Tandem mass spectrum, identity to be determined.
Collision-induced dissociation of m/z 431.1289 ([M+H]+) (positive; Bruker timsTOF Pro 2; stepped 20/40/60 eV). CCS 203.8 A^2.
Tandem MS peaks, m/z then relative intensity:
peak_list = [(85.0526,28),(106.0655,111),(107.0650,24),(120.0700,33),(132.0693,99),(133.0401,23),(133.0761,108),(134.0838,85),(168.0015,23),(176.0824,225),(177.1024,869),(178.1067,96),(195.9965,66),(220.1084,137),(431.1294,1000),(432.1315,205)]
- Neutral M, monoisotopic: 430.1208
- State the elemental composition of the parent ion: C21H21ClFN4O3+
- What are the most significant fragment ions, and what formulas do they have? 220.1084 C11H14N3O2+; 195.9965 C9H4ClFNO+; 177.1024 C10H13N2O+; 134.0838 C8H10N2+; 133.0761 C8H9N2+
- Peak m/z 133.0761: C8H9N2+
- Which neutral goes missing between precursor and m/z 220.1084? C10H7ClFNO
- What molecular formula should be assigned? C21H20ClFN4O3
- Hydrogen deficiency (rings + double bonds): 13
- Structural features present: amide; benzene ring; pyridine; morpholine; aryl fluoride; aryl chloride
- Annotated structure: Cc1onc(-c2c(F)cccc2Cl)c1C(=O)NCc1ccc(N2CCOCC2)nc1
- Compound: 3-(2-chloro-6-fluorophenyl)-5-methyl-N-{[6-(morpholin-4-yl)pyridin-3-yl]methyl}-1,2-oxazole-4-carboxamide
